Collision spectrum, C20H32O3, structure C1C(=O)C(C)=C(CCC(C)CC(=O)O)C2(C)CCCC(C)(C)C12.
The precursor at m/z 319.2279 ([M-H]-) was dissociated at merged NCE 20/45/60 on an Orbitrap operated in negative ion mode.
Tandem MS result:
[319.2259,100] C20H31O3-
[275.2367,29] C19H31O-
[219.1746,3] C15H23O-
[301.2161,3] C20H29O2-
